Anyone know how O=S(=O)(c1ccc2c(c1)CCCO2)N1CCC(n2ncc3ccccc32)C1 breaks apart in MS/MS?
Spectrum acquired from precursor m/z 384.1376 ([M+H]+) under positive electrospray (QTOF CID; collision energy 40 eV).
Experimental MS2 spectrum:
- 133.066 (rel. int. 999) <C9H9O+>
- 197.028 (rel. int. 739) <C9H9O3S+>
- 149.061 (rel. int. 514)
- 161.072 (rel. int. 337)
- 105.071 (rel. int. 298) <C8H9+>
- 250.066 (rel. int. 103)
- 105.035 (rel. int. 53) <C7H5O+>
- 103.055 (rel. int. 51) <C8H7+>
- 119.061 (rel. int. 48) <C7H7N2+>
- 79.055 (rel. int. 45) <C6H7+>
- 77.040 (rel. int. 31) <C6H5+>
- 384.139 (rel. int. 30) <C20H22N3O3S+>
- 151.076 (rel. int. 30)
- 186.103 (rel. int. 29) <C11H12N3+>
- 169.077 (rel. int. 21) <C11H9N2+>
Ion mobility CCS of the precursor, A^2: 191.3
